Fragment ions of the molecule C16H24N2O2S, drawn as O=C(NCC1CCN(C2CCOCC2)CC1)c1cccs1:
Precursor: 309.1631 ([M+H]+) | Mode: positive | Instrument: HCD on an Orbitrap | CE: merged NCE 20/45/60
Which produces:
309.163 ... 100 C16H25N2O2S+
110.990 ... 29 C5H3OS+
98.096 ... 16 C6H12N+
182.154 ... 13 C11H20NO+
67.054 ... 8 C5H7+
237.106 ... 8 C12H17N2OS+
55.054 ... 7 C4H7+
110.096 ... 6 C7H12N+
225.106 ... 5 C11H17N2OS+
43.018 ... 4 C2H3O+
57.070 ... 4 C4H9+
208.079 ... 3 C11H14NOS+
